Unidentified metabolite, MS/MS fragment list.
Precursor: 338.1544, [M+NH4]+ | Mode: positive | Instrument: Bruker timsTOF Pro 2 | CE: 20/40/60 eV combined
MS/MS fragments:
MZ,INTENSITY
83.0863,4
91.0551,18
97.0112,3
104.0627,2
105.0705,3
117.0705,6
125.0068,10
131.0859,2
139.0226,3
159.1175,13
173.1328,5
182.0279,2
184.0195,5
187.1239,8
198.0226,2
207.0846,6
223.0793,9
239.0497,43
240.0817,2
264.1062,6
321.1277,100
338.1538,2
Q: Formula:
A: C16H20N2O3S
Q: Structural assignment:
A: Cc1nonc1CS(=O)(=O)c1ccc(C2CCCCC2)cc1
